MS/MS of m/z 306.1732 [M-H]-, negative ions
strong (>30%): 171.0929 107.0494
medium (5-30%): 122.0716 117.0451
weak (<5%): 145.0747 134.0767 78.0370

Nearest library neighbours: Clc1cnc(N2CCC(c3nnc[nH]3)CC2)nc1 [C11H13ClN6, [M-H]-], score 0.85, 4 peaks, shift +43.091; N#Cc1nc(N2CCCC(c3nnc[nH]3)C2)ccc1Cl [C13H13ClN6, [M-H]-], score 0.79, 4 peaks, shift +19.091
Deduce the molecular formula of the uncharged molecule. C18H21N5
Any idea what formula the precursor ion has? C18H20N5-
Assign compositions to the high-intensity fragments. 171.0929 C11H11N2-, 122.0716 C6H8N3-, 107.0494 C5H5N3-
Predicted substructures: benzene ring; pyridine; piperidine
Structure, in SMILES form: C1CN(c2c(C)c(C)nc3ccccc23)CCC1c1nnc[nH]1
Instrument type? Bruker timsTOF Pro 2
Which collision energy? 60 eV
CCS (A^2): 179.6
